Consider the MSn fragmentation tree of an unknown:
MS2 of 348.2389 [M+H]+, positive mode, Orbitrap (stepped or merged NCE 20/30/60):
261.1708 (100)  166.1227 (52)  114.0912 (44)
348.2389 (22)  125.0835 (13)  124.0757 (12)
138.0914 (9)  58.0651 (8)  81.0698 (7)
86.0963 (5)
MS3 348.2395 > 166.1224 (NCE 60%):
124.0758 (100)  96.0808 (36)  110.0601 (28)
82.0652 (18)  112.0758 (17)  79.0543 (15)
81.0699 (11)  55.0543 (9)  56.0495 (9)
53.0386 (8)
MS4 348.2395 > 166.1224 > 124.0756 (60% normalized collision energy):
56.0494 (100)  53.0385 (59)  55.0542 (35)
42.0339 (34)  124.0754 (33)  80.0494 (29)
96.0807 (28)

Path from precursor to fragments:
C18H30N5O2+ -(C8H14N4O)-> C10H16NO+ -(C3H6)-> C7H10NO+
Formula: C18H29N5O2
Smiles: CN(CCN1CCOCC1)C(=O)C1CCC(Nc2cnccn2)CC1
